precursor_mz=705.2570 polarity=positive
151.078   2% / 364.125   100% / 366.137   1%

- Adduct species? [2M+Na]+
- Which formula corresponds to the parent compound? C16H18F3N3O2
- Precursor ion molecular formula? C32H36F6N6NaO4+
- Instrument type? Bruker timsTOF Pro 2
- CE: 40 eV
- CCS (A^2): 260.1
